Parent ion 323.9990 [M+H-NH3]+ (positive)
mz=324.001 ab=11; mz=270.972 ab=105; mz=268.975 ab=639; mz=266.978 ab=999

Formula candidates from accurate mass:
C15H11Cl2FN2O2 (+0.3 ppm), C11H6F2N6O3S (-2.2 ppm), C8H14ClFO11 (-7.6 ppm); 128 CHNOPSFCl formulas within 10 ppm
Neutral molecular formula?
C15H11Cl2FN2O2
Precursor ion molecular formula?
C15H9Cl2FNO2+
Interpreted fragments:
266.978 C13H6Cl2FO+
Putative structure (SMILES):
NC(=O)CNC(=O)c1ccc(F)cc1-c1ccc(Cl)c(Cl)c1
MS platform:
Bruker timsTOF Pro 2
Energy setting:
20 eV
CCS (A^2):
167.4
